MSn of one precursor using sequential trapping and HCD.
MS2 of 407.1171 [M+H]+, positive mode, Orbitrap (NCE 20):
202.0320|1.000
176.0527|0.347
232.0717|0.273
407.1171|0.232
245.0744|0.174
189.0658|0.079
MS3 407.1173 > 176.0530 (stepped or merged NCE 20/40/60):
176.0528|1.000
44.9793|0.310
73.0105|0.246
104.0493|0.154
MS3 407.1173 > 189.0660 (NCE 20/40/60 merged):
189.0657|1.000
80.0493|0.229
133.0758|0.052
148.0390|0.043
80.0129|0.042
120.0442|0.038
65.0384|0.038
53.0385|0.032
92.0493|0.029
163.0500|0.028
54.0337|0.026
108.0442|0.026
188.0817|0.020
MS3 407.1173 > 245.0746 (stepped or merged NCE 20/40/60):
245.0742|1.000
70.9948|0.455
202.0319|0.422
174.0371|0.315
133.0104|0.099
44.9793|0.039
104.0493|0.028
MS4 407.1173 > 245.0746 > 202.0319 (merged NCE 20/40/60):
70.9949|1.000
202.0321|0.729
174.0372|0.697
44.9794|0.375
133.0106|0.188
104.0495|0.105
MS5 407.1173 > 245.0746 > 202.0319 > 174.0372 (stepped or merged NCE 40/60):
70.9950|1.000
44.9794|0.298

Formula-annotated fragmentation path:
C21H19N4O3S+ -(C11H9N3O3)-> C10H10NS+
C21H19N4O3S+ -(C11H10N2OS)-> C10H9N2O2+
C21H19N4O3S+ -(C8H6N2O2)-> C13H13N2OS+ -(C2H5N)-> C11H8NOS+ -(CO)-> C10H8NS+
Molecular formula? C21H18N4O3S
Top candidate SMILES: Cc1nc(-c2ccccc2)sc1C(=O)NCCn1nc(-c2ccco2)ccc1=O
